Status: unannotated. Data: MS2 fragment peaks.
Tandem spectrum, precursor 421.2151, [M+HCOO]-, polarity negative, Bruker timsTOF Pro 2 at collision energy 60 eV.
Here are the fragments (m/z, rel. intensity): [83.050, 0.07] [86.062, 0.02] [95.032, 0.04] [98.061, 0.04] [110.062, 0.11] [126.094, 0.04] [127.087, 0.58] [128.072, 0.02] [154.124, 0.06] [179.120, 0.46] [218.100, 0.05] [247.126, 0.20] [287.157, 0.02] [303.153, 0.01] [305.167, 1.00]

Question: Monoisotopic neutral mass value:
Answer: 376.2162
Question: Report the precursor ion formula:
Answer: C22H30FN2O5-
Question: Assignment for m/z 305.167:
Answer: C17H22FN2O2-
Question: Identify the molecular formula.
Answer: C21H29FN2O3
Question: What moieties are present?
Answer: amide; benzene ring; piperidine; aryl fluoride
Question: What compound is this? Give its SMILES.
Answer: CCCC(=O)N1CCCC(C(=O)NC2(c3ccc(F)cc3)CCOCC2)C1
